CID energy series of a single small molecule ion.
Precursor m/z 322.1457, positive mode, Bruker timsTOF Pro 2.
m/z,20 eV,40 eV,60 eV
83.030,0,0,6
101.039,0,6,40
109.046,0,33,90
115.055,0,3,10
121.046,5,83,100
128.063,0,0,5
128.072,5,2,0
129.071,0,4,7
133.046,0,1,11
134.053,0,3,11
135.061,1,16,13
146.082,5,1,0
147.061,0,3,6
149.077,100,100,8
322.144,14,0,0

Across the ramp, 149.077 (C10H10F+) is the base peak at the low end and 121.046 (C8H6F+) at the high end.
ADDUCT: [M+H]+
FRAGMENTS: 149.077 C10H10F+, 135.061 C9H8F+, 134.053 C9H7F+, 133.046 C9H6F+, 121.046 C8H6F+, 109.046 C7H6F+
FORMULA: C17H20FNO4
SMILES: O=C(O)CC1CN(C(=O)C2(c3ccc(F)cc3)CCC2)CCO1
